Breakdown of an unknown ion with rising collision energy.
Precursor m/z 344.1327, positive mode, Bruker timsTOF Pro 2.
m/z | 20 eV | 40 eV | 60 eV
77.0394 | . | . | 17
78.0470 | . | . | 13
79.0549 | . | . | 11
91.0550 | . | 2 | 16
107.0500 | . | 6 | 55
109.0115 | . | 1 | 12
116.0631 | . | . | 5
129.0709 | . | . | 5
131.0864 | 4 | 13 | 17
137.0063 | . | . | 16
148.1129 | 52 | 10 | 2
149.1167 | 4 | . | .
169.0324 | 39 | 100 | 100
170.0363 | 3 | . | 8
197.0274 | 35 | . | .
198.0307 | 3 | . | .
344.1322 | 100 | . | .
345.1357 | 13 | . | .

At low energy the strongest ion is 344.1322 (C19H22NO3S+), but at high energy 169.0324 (C8H9O2S+) outgrows it.
adduct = [M+H]+
fragments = 197.0274 C9H9O3S+; 169.0324 C8H9O2S+; 148.1129 C10H14N+; 137.0063 C7H5OS+; 131.0864 C10H11+; 109.0115 C6H5S+; 91.0550 C7H7+; 79.0549 C6H7+
formula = C19H21NO3S
smiles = CC1c2ccccc2CCN1C(=O)Cc1ccccc1S(C)(=O)=O
